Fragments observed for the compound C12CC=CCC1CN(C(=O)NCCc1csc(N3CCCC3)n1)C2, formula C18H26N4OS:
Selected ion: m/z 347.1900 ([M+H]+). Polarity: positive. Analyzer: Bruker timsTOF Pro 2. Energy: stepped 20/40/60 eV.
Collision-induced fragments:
over 30%:
181.080 [C9H13N2S+] 224.086 [C10H14N3OS+]
5 to 30%:
347.191 [C18H27N4OS+] 139.033 [C6H7N2S+] 85.011
up to 5%:
168.072 [C8H12N2S+] 124.112 [C8H14N+]
CCS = 187.1
